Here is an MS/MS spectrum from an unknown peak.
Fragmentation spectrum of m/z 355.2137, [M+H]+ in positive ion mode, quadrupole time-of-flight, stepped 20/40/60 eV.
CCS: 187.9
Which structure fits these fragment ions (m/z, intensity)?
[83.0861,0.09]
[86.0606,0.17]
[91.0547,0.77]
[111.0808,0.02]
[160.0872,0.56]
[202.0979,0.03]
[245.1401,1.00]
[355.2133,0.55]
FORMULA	C20H26N4O2
SMILES	c1cccc(Cn2ncnc2C2COCCN2C(=O)C2CC(C)(C)C2)c1
NAME	3-(1-benzyl-1H-1,2,4-triazol-5-yl)-4-(3,3-dimethylcyclobutanecarbonyl)morpholine
